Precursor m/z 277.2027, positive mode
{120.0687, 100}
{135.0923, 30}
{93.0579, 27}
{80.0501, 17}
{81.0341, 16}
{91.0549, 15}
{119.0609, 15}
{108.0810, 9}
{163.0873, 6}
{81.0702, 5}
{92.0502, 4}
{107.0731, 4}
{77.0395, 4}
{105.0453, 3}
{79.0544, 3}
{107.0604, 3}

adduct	[M+H]+
formula	C15H24N4O
fragments	135.0923 C8H11N2+, 120.0687 C7H8N2+, 93.0579 C6H7N+
rdbe	6
smiles	CCc1ncnc(CC)c1C(=O)NCC1CCN(C)C1
instrument	Bruker timsTOF Pro 2
collision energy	60 eV
ccs	168.8
